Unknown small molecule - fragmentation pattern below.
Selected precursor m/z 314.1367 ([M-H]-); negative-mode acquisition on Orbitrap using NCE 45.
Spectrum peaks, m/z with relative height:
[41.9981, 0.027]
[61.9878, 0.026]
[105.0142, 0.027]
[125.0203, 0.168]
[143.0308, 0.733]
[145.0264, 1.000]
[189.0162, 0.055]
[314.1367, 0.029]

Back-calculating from [M-H]-, 314.1367 + 1.0073 yields a neutral mass of 315.1440 Da.
Formula: C16H20F3NO2, -2.0 ppm, RDBE 6 (one of 17 candidates at 5 ppm).
Fragment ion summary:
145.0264 C7H4F3-, loss of C9H15NO2
125.0203 C7H3F2-, loss of C9H16FNO2
Fragment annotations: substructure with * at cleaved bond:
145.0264 *c1ccc(C(F)F)c(F)c1
Best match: CC(C)(NC(=O)c1ccc(C(F)F)c(F)c1)C1CCOCC1 [C16H20F3NO2]
